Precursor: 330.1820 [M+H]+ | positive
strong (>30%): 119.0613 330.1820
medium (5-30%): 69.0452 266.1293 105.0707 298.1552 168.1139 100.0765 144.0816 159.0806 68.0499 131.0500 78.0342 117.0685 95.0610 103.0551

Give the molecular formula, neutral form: C18H23N3O3. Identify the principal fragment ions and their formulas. 266.1293 C16H16N3O+; 119.0613 C7H7N2+; 69.0452 C3H5N2+. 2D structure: COCc1cccc(CC(=O)N2CC(OC)CC2c2ncc[nH]2)c1. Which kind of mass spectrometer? Bruker timsTOF Pro 2. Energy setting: 20/40/60 eV combined. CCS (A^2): 173.2.
